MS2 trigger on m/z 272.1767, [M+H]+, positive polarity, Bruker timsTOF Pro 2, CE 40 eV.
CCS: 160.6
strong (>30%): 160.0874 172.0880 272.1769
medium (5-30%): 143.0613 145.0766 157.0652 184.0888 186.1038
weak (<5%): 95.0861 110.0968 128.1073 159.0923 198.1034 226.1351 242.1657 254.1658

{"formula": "C16H21N3O", "fragments": "186.1038 C11H12N3+, 172.0880 C10H10N3+, 160.0874 C9H10N3+, 145.0766 C9H9N2+, 143.0613 C9H7N2+", "smiles": "Cc1ccc2ncnc(N3CCCC(CCO)C3)c2c1"}
